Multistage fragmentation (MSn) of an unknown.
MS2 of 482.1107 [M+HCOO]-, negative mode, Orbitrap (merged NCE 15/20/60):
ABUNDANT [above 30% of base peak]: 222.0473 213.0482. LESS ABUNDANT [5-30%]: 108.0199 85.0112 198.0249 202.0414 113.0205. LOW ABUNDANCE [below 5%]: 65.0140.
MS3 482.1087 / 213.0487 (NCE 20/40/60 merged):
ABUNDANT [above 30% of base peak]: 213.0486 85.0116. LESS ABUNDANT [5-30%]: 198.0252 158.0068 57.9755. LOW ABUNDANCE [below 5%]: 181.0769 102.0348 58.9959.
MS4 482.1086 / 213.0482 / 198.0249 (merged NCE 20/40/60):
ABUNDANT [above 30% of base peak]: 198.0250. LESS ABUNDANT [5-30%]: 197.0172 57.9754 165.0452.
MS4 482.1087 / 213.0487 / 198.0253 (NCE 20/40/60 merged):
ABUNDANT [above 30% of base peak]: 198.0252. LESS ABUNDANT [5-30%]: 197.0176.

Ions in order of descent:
C23H18F2N5O3S-, minus C11H9F2N3O3 gives C12H9N2S-, minus CH3 gives C11H6N2S-
1. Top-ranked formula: C22H17F2N5OS
2. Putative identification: Isavuconazole
3. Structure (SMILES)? CC(c1nc(-c2ccc(C#N)cc2)cs1)C(O)(Cn1cncn1)c1cc(F)ccc1F
